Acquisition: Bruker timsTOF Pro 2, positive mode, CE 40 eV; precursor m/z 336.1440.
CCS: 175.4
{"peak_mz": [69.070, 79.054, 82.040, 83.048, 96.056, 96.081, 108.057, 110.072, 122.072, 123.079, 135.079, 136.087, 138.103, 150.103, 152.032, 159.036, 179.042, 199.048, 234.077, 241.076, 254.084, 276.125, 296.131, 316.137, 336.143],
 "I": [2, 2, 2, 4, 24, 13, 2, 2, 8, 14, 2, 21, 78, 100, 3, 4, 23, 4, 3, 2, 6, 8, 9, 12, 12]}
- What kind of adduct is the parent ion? [M+H]+
- Possible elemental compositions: C16H16F3N5 (+2.8 ppm), C12H24F3NO4S (-3.3 ppm), C9H19FN9O2P (-4.8 ppm), C10H19ClFN9O (-5.3 ppm); 48 CHNOPSFCl formulas within 10 ppm
- Based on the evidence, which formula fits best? C16H16F3N5
- Ion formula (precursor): C16H17F3N5+
- Enter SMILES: N#Cc1cc(NCc2nnc3n2CCCCC3)ccc1C(F)(F)F
